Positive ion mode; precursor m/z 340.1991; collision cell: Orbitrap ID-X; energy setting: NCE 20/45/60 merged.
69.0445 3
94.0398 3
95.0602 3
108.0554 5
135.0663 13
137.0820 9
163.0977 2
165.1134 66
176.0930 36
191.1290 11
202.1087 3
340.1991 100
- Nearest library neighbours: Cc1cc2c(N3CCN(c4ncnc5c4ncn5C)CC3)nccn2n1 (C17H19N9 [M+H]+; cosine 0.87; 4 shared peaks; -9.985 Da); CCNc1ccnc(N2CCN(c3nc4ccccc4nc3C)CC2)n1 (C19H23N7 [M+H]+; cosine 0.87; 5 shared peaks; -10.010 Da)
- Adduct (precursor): [M+H]+
- How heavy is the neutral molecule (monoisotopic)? 339.1920
- Formula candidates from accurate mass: C12H26FN5O5 (+0.1 ppm), C16H21N9 (-0.5 ppm), C14H30ClN3O4 (-1.9 ppm), C13H22FN9O (-3.9 ppm); 13 CHNOPSFCl formulas within 5 ppm
- Which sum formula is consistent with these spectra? C16H21N9
- Candidate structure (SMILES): CCNc1ccnc(N2CCN(c3nccn4c(C)nnc34)CC2)n1
